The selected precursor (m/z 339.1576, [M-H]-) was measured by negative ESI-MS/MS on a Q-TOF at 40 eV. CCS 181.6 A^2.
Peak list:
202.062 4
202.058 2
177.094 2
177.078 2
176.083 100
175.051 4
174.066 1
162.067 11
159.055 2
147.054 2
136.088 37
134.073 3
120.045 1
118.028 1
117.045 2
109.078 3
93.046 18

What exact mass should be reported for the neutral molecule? 340.1648. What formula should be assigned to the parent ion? C17H19N6O2-. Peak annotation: 176.083 C9H10N3O-; 136.088 C7H10N3-; 93.046 C5H5N2-. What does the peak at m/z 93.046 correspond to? C5H5N2-. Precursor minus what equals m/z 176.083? C8H9N3O. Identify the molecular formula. C17H20N6O2. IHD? 11. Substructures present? amide; imidazole; pyrazole; pyrimidine. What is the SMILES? Cc1nc2cc(=O)[nH]n2c(C)c1CC(=O)NC1CC(c2ncc[nH]2)C1.
